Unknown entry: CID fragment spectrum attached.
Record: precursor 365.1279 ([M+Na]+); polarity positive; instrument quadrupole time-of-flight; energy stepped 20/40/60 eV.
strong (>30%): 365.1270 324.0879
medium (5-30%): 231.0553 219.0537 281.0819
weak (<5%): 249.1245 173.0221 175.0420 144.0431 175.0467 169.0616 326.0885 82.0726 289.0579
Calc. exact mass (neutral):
342.1380
For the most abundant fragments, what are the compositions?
324.0879 C16H14FN2NaO3+, 281.0819 C15H13FNNaO2+, 219.0537 C9H9FN2NaO2+
Formula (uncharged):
C19H19FN2O3
How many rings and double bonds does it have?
11
Elucidated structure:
C=CCOc1ccccc1CNC(=O)c1cc(NC(C)=O)ccc1F
Which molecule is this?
5-acetamido-2-fluoro-N-{[2-(prop-2-en-1-yloxy)phenyl]methyl}benzamide
